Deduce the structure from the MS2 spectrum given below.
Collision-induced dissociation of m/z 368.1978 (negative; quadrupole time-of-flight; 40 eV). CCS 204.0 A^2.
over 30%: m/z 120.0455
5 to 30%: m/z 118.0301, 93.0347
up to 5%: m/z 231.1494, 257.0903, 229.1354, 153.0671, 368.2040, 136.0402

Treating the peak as [M-H]- leaves a neutral of 368.1978 + 1.0073 = 369.2051 Da.
Elemental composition C21H27N3O3 (-0.4 ppm, RDBE 10), picked from 45 formulas within 10 ppm.
Here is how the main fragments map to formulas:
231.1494 C14H19N2O-, loss of C7H7NO2
229.1354 C14H17N2O-, loss of C7H9NO2
120.0455 C7H6NO-, loss of C14H20N2O2
118.0301 C7H4NO-, loss of C14H22N2O2
93.0347 C6H5O-, loss of C15H21N3O2
Cleaved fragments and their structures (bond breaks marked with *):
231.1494 *NC1CC2(CCN(C)CC2)Oc2ccccc21
229.1354 *NC1CC2(CCN(C)CC2)Oc2ccccc21
93.0347 *Oc1ccccc1*
Which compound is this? 2-(3,5-dimethyl-1,2-oxazol-4-yl)-N-{1'-methyl-3,4-dihydrospiro[1-benzopyran-2,4'-piperidin]-4-yl}acetamide, C21H27N3O3, SMILES Cc1noc(C)c1CC(=O)NC1CC2(CCN(C)CC2)Oc2ccccc21.
Stereo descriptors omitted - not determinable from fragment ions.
